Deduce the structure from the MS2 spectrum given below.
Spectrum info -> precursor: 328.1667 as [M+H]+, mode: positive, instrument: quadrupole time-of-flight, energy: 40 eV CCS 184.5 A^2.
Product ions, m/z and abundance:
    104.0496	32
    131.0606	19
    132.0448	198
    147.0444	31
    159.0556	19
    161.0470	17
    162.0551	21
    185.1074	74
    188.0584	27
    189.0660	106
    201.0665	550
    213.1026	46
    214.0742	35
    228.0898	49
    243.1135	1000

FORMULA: C18H21N3O3
GROUPS: amide; benzene ring; imidazole
SMILES: c1c(-c2c[nH]c(C(CCC)NC(=O)C3CC3)n2)ccc2c1OCO2
